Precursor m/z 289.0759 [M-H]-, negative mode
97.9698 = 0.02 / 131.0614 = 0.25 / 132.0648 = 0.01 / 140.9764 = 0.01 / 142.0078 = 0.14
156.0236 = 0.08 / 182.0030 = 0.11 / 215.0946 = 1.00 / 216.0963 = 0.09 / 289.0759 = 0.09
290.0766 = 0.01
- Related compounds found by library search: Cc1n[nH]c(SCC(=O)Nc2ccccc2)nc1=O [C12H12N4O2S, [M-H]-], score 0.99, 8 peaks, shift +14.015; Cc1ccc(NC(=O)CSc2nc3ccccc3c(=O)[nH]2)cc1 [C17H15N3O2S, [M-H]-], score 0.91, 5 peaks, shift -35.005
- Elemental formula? C13H14N4O2S
- Formula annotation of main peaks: 182.0030 C6H4N3O2S-; 156.0236 C5H6N3OS-; 142.0078 C4H4N3OS-
- What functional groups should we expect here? amide; thioether; benzene ring
- Suggested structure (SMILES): c1c(C)cccc1NC(=O)CSc1nnc(C)c(O)n1
- Can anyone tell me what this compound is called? 2-[(5-hydroxy-6-methyl-1,2,4-triazin-3-yl)sulfanyl]-N-(3-methylphenyl)acetamide
- Which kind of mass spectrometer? Bruker timsTOF Pro 2
- CE: stepped 20/40/60 eV
- CCS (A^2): 175.4
